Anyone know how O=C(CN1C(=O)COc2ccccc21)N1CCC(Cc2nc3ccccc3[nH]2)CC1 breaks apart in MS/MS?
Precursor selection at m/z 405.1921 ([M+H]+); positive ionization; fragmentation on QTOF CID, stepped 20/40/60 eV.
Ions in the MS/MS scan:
**s (over 30%)** 134.0608 [C8H8NO+]; 162.0558 [C9H8NO2+]; 216.1501 [C13H18N3+]; 405.1931 [C23H25N4O3+]
**m (5 to 30%)** 77.0396 [C6H5+]; 107.0499 [C7H7O+]; 190.0505 [C10H8NO3+]; 199.1238 [C13H15N2+]
**w (up to 5%)** 79.0553 [C6H7+]; 106.0658 [C7H8N+]; 132.0690 [C8H8N2+]; 145.0768 [C9H9N2+]
CCS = 197.1
